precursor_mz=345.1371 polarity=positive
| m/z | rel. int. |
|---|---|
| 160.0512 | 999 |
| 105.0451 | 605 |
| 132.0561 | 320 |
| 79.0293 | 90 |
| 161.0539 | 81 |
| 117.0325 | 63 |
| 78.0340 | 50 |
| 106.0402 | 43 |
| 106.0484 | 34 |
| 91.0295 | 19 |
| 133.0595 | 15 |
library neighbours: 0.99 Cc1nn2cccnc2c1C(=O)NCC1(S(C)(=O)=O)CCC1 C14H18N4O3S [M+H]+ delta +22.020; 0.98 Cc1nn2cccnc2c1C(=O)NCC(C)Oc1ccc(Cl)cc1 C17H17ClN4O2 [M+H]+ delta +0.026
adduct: [M+H]+
neutral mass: 344.1285
formula: C17H17FN4O3
smiles: c1ccc(F)cc1OCC(O)CNC(=O)c1c(C)nn2cccnc12
name: N-[3-(3-fluorophenoxy)-2-hydroxypropyl]-2-methylpyrazolo[1,5-a]pyrimidine-3-carboxamide
instrument: Bruker timsTOF Pro 2
collision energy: 60 eV
